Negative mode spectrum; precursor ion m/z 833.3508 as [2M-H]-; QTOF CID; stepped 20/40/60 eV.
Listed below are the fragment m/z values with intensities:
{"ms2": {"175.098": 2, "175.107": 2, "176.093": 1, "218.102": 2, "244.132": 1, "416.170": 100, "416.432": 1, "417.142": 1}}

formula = C21H22F3N5O
fragments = 416.170 C21H21F3N5O-
rdbe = 12
smiles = Cc1nn(C)c(C)c1-c1cc(C(=O)NC2CC(c3cccc(C(F)(F)F)c3)C2)[nH]n1
